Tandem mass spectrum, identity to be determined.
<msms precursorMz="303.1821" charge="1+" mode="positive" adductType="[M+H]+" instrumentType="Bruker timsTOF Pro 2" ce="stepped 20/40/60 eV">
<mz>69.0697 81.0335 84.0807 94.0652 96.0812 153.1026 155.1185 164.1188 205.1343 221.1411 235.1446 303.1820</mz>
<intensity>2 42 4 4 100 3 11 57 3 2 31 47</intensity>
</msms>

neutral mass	302.1743
precursor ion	C16H23N4O2+
fragments	235.1446 C13H19N2O2+, 164.1188 C9H14N3+, 155.1185 C8H15N2O+, 96.0812 C6H10N+, 94.0652 C6H8N+, 84.0807 C5H10N+, 81.0335 C5H5O+
formula	C16H22N4O2
rdbe	8
groups	amide; tertiary amine; pyrrolidine; furan; pyrazole
smiles	CN(Cc1ccco1)C(=O)CN1CCCC1Cn1cccn1
name	N-[(furan-2-yl)methyl]-N-methyl-2-{2-[(1H-pyrazol-1-yl)methyl]pyrrolidin-1-yl}acetamide
